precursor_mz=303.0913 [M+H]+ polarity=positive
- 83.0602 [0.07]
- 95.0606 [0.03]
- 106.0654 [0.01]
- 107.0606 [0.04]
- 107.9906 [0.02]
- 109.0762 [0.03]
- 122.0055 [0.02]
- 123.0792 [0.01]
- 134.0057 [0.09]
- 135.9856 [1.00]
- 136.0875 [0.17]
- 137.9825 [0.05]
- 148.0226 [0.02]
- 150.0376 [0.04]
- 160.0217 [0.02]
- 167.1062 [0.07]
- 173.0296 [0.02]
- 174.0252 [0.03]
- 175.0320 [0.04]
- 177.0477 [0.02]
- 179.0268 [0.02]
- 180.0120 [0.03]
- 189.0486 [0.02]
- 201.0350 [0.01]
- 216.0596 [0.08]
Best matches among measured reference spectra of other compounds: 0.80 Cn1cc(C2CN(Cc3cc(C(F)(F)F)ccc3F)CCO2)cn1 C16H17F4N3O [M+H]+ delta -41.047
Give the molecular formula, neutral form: C14H14N4O2S
Structure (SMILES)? Cn1cc(C2CN(C(=O)c3sccc3C#N)CCO2)cn1
MS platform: Bruker timsTOF Pro 2
Energy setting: 40 eV
Collision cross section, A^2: 160.9
